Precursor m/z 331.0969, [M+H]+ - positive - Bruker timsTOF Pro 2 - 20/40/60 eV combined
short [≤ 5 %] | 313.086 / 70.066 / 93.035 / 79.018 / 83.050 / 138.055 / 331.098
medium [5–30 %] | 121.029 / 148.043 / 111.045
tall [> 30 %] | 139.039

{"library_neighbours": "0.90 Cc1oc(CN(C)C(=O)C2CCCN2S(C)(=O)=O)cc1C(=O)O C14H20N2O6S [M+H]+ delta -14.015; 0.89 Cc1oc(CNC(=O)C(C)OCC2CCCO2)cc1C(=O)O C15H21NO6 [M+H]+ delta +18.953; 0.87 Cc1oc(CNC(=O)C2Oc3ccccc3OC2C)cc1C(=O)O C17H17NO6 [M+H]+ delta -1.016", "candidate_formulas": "C12H8F2N10 (-1.6 ppm), C13H18N2O6S (+3.2 ppm), C13H15FN2O7 (+10.0 ppm); 84 CHNOPSFCl formulas within 10 ppm", "formula": "C13H18N2O6S", "fragments": "313.086 C13H17N2O5S+, 148.043 C5H10NO2S+, 139.039 C7H7O3+, 121.029 C7H5O2+, 111.045 C6H7O2+, 70.066 C4H8N+", "neutral_losses": "H2O (water) to 313.086", "diagnostic_ions": "70.066 = pyrrolinium (proline/pyrrolidine immonium)", "smiles": "Cc1oc(CNC(=O)C2CCCN2S(C)(=O)=O)cc1C(=O)O"}
